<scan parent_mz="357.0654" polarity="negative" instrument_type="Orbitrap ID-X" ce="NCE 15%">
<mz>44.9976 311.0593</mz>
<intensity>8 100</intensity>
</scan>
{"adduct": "[M+HCOO]-", "neutral_mass": "312.0666", "formula": "C17H13ClN2O2", "neutral_losses": "CH2O2 (formic acid from the adduct) to 311.0593", "groups": "amide, benzene ring, pyridine, furan, aryl chloride", "smiles": "N(Cc1cncc(-c2ccco2)c1)C(=O)c1cccc(Cl)c1"}
